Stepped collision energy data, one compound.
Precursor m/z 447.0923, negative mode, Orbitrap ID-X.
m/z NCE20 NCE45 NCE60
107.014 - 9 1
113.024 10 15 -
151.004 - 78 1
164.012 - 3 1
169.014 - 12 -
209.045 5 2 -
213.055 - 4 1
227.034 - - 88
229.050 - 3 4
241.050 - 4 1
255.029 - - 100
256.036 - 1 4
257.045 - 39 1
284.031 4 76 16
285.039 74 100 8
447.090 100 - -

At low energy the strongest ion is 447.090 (C21H19O11-), but at high energy 255.029 (C14H7O5-) outgrows it.
The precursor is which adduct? [M-H]-
Fragment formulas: 285.039 C15H9O6-; 284.031 C15H8O6-; 257.045 C14H9O5-; 255.029 C14H7O5-; 151.004 C7H3O4-; 113.024 C5H5O3-
Top-ranked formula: C21H20O11
Which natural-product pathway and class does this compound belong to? Shikimates and Phenylpropanoids; Flavonoids; Flavonols
Propose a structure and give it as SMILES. O=c1c(OC2OC(CO)C(O)C(O)C2O)c(-c2ccc(O)cc2)oc2cc(O)cc(O)c12
